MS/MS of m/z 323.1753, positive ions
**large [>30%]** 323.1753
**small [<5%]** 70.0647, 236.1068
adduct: [M+H]+
neutral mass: 322.1681
formula: C20H22N2O2
precursor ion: C20H23N2O2+
class: Alkaloids and derivatives > Gelsemium alkaloids
np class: Alkaloids; Tryptophan alkaloids; Corynanthe type
smiles: C=CC12CN(C)C3C4COC(CC41)C1(C(=O)Nc4ccccc41)C32
name: Gelsemine
reported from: Gelsemium elegans, Gelsemium sempervirens
instrument: Orbitrap ID-X
collision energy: NCE 20
